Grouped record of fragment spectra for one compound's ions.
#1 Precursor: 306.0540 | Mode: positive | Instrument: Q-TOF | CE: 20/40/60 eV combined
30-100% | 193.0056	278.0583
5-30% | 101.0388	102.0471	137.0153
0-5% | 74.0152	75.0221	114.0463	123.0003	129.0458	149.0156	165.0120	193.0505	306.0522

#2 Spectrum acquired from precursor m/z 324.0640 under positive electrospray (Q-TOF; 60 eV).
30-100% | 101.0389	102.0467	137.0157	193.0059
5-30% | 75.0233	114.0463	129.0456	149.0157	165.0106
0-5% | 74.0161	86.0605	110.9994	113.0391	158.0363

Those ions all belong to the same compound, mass 323.0573 from 306.0540 as [M+H-H2O]+, 323.0567 from 324.0640 as [M+H]+.
Identify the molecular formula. C15H14ClNO5
Propose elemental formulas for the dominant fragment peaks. from the [M+H]+ precursor, 193.0059 C10H6ClO2+; 165.0106 C9H6ClO+; 137.0157 C8H6Cl+; 102.0467 C8H6+; 101.0389 C8H5+
Top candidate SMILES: Cc1c(C(=O)N2CCOCC2C(=O)O)oc2c(Cl)cccc12
